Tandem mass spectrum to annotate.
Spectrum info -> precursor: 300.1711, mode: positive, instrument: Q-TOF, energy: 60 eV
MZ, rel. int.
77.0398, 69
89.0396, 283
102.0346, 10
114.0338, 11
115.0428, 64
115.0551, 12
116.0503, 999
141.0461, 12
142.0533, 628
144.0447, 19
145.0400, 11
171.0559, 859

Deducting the [M+H]+ adduct from the precursor gives 300.1711 - 1.0073 = 299.1638 Da.
10 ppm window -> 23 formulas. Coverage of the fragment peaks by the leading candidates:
C10H21N9S -0.8 ppm, 48%
C17H21N3O2 +1.5 ppm, 100%
C9H25N5O4S +3.7 ppm, 51%
C10H18FN9O +6.6 ppm, 69%
C17H21N3O2 accounts for the largest share of fragment intensity and is selected (+1.5 ppm, RDBE 9).
Annotated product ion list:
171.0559 C10H7N2O+, loss of C7H15NO
142.0533 C9H6N2+, loss of C8H16NO2
77.0398 C6H5+, loss of C11H17N3O2; phenyl
Proposed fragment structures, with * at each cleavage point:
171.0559 *C(=O)c1ccn(-c2ccccc2)n1
142.0533 *c1ccn(-c2ccccc2)n1
77.0398 *c1ccccc1
Everything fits C1C(CO)CCN(C(=O)c2ccn(-c3ccccc3)n2)C1C, a C17H21N3O2 molecule.
Stereo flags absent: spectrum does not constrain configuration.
